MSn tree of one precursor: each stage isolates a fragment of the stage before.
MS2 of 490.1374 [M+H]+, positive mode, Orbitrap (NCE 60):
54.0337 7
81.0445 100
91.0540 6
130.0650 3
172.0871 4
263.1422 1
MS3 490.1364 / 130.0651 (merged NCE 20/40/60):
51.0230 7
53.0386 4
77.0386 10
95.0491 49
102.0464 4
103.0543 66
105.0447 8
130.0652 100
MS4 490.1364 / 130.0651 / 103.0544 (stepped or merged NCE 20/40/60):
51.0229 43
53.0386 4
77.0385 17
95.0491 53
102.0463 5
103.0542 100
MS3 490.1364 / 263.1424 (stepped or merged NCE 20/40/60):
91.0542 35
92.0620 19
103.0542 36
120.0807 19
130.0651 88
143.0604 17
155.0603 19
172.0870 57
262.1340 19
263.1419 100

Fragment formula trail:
C25H24N5O2S2+, minus C16H16N4O2S2 gives C9H8N+, minus CHN gives C8H7+
formula	C25H23N5O2S2
smiles	N#Cc1ccc2c(c1)CN(S(=O)(=O)c1cccs1)C(Cc1ccccc1)CN2Cc1cnc[nH]1
